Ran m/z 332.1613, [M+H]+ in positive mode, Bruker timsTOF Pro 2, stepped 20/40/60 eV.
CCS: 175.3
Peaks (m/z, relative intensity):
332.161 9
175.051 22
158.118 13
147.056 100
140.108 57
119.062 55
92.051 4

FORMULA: C17H21N3O4
SMILES: O=C(O)CCC1CCCCN1C(=O)Cn1c(=O)[nH]c2ccccc21
